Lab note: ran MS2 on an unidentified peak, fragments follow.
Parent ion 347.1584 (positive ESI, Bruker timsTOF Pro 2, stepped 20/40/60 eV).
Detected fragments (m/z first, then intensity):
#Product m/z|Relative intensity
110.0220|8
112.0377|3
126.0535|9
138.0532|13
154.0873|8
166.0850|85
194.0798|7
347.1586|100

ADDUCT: [M+H]+
FORMULA: C16H21F3N2O3
SMILES: O=C(C1CCCN(CC(F)(F)F)C1)N1CCOC(c2ccco2)C1
NAME: 2-(furan-2-yl)-4-[1-(2,2,2-trifluoroethyl)piperidine-3-carbonyl]morpholine
